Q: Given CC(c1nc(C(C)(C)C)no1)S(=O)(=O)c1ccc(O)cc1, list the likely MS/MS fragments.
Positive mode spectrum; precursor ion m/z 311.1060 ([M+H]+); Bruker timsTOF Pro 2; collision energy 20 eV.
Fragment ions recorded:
m/z:69.044 | height:24 | annotation:C3H5N2+
m/z:121.028 | height:164
m/z:121.065 | height:570
m/z:123.055 | height:145 | annotation:C6H7N2O+
m/z:141.001 | height:68 | annotation:C6H5O2S+
m/z:149.060 | height:117
m/z:153.103 | height:26 | annotation:C8H13N2O+
m/z:154.111 | height:212 | annotation:C8H14N2O+
m/z:156.996 | height:375 | annotation:C6H5O3S+
m/z:171.113 | height:68
m/z:213.022 | height:908
m/z:215.019 | height:68
m/z:242.001 | height:160
m/z:311.107 | height:999 | annotation:C14H19N2O4S+
